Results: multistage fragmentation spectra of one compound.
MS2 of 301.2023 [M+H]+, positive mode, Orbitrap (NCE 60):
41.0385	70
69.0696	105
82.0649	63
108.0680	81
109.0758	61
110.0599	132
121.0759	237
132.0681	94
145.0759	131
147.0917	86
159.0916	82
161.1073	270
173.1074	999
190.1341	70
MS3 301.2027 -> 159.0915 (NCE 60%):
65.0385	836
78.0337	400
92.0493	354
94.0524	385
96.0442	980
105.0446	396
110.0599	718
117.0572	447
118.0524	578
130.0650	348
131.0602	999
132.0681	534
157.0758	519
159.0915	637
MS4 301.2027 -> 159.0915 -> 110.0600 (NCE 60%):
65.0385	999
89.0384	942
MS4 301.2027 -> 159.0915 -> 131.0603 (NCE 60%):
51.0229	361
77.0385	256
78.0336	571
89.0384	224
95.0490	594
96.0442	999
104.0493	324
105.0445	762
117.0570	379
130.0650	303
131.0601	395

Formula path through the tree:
C17H25N4O+ -(C7H14N2O)-> C10H11N2+ -(C2H4)-> C8H7N2+
formula: C17H24N4O
smiles: CC(NC(=O)N1Cc2cccnc2N2CCCC2C1)C1CC1
